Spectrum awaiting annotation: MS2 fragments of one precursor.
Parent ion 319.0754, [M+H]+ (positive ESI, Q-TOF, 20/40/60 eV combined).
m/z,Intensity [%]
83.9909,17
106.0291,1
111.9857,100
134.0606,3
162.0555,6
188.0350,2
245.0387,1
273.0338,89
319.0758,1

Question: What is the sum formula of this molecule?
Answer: C15H14N2O4S
Question: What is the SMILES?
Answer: CCOC(=O)c1ccc2c(c1)N(C(=O)c1cscn1)CCO2
Question: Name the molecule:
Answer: ethyl 4-(1,3-thiazole-4-carbonyl)-3,4-dihydro-2H-1,4-benzoxazine-6-carboxylate
